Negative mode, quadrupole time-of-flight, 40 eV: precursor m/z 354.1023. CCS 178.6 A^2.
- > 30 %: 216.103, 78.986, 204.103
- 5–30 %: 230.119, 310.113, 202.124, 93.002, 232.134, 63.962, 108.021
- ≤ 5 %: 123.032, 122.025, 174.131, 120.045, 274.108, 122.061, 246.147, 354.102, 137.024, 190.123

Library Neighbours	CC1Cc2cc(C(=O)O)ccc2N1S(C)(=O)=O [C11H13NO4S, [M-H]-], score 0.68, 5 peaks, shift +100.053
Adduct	[M-H]-
Formula	C16H21NO6S
Smiles	C12CCCCC1CC(C(=O)O)N2C(=O)c1ccc(CS(C)(=O)=O)o1
Name	1-[5-(methanesulfonylmethyl)furan-2-carbonyl]-octahydro-1H-indole-2-carboxylic acid
